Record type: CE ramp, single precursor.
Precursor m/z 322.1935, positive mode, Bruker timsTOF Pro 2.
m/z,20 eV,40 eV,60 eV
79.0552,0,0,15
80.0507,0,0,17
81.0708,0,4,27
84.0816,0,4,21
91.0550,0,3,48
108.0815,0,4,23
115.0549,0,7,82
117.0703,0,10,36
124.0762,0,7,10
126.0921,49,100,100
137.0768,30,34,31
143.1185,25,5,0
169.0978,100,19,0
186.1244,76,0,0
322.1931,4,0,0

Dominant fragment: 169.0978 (C8H13N2O2+) at low energy, 126.0921 (C7H12NO+) at high energy.
Q: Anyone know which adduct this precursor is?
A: [M+H]+
Q: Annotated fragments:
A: 186.1244 C8H16N3O2+, 169.0978 C8H13N2O2+, 143.1185 C7H15N2O+, 137.0768 C9H10F+, 126.0921 C7H12NO+, 124.0762 C7H10NO+, 117.0703 C9H9+, 84.0816 C5H10N+
Q: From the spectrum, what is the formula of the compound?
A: C17H24FN3O2
Q: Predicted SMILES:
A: O=C(NC(C)c1ccc(C)c(F)c1)N1CCCC(CC(N)=O)C1
Q: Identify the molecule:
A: 3-(carbamoylmethyl)-N-[1-(3-fluoro-4-methylphenyl)ethyl]piperidine-1-carboxamide
